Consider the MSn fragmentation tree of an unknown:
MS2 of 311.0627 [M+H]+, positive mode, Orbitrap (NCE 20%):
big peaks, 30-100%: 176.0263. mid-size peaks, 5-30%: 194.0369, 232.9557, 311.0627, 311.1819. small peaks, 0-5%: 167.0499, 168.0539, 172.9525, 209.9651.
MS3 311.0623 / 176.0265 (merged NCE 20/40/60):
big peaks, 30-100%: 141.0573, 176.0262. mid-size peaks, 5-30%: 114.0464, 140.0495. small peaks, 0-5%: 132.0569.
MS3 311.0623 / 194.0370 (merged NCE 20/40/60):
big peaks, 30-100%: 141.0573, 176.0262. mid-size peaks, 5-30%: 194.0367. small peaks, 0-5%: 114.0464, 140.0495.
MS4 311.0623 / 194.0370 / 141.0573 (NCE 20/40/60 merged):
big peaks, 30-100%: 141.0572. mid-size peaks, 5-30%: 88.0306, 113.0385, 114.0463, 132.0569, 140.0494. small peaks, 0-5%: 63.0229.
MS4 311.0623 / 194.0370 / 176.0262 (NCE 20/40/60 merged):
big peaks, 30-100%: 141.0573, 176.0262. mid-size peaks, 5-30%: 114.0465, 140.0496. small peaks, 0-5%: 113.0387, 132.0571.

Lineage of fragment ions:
C14H16ClN2O2S+, minus C4H9NO2S gives C10H7ClN+
1. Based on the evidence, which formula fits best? C14H15ClN2O2S
2. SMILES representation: S1(=O)(=O)CCC(NCc2ccc(Cl)c3cccnc23)C1
